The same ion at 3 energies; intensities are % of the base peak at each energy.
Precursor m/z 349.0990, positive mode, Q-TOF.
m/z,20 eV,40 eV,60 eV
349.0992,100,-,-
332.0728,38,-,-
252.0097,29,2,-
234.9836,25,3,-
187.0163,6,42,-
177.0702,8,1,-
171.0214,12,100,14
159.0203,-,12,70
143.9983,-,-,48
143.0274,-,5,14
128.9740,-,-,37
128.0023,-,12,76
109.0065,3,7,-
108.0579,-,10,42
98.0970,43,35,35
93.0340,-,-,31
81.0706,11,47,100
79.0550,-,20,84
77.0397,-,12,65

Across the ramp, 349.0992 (C14H22ClN2O4S+) is the base peak at the low end and 81.0706 (C6H9+) at the high end.
Which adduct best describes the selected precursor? [M+H]+. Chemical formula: C14H21ClN2O4S. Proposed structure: COc1cc(Cl)c(S(=O)(=O)NC2CCCCC2N)cc1OC. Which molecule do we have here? N-[(1R,2R)-2-aminocyclohexyl]-2-chloro-4,5-dimethoxybenzene-1-sulfonamide.
